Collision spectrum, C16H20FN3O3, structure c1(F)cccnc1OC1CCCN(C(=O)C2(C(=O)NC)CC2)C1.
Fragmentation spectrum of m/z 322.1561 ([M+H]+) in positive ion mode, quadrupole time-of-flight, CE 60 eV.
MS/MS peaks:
strong (>30%): 84.081 [C5H10N+] 126.055 [C6H8NO2+]
medium (5-30%): 69.034 [C4H5O+] 82.065 [C5H8N+] 97.029 [C5H5O2+] 110.060 [C6H8NO+]
weak (<5%): 66.034 [C4H4N+] 67.054 [C5H7+] 80.049 [C5H6N+] 82.029 [C4H4NO+] 96.025 [C5H3FN+] 108.044 [C6H6NO+] 114.036 [C5H5FNO+]
CCS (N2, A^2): 164.9
